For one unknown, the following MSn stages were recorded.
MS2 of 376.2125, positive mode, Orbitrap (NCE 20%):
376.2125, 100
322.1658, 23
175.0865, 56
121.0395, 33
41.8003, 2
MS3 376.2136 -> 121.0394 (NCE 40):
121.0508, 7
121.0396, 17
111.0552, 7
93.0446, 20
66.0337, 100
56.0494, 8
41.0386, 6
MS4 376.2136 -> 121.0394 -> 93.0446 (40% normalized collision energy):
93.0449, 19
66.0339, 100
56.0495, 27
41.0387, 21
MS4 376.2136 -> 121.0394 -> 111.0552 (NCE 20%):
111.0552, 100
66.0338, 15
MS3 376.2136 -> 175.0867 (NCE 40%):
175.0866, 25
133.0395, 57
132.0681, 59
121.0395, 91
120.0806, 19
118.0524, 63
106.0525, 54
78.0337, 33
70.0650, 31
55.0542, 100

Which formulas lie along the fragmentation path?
C22H26N5O+ -(C16H21N3)-> C6H5N2O+ -(CO)-> C5H5N2+
C22H26N5O+ -(C12H15N3)-> C10H11N2O+
{"adduct": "[M+H]+", "formula": "C22H25N5O", "smiles": "O=C(c1ccc(NCC2CC2)nc1)N1CCC(c2c[nH]c3ncccc23)CC1"}
